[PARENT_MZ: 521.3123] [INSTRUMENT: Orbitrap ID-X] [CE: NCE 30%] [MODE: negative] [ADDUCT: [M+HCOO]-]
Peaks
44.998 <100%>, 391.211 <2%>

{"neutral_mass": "476.3138", "formula": "C28H44O6", "rdbe": "7", "class": "Steroids and steroid derivatives / Bile acids, alcohols and derivatives", "smiles": "C1(O)CC2C(=O)C=C3C(CCC4(C)C(C(C)(O)C(O)CC(=C)C(C)C)CCC34O)C2(C)CC1O", "name": "Ergosta-7,24(28)-dien-6-one, 2,3,14,20,22-pentahydroxy-, (2beta,3beta,5beta,22R)-", "main_family": "Polyporaceae"}
